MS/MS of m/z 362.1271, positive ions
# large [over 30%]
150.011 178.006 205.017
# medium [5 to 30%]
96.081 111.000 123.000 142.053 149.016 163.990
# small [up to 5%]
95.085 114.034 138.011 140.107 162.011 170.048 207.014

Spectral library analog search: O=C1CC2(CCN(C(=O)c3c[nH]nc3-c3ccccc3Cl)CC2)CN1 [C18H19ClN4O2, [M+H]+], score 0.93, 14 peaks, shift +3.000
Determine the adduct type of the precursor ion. [M+H]+
Neutral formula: C18H20ClN3O3
Major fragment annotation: 205.017 C10H6ClN2O+, 162.011 C9H5ClN+, 142.053 C9H6N2+, 111.000 C6H4Cl+, 96.081 C6H10N+
Give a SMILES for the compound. O=C(O)CCC1CCCN(C(=O)c2c[nH]nc2-c2cccc(Cl)c2)C1
MS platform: Bruker timsTOF Pro 2
CE: 60 eV
CCS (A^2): 182.7
